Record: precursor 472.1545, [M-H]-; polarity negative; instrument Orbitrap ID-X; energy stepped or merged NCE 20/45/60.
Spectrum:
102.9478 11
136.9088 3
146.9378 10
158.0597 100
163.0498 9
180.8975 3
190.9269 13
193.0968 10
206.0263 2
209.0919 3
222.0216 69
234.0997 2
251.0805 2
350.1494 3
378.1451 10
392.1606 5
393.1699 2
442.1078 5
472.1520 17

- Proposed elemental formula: C23H27N3O6S
- Loss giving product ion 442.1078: C2H6
- Elucidated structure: CCN(CC)C(=O)c1cc(NS(=O)(=O)c2ccc3[nH]c(=O)cc(C)c3c2)c(OC)c(OC)c1
- Proper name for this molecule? N,N-diethyl-3,4-dimethoxy-5-{[(4-methyl-2-oxo-1,2-dihydroquinolin-6-yl)sulfonyl]amino}benzamide
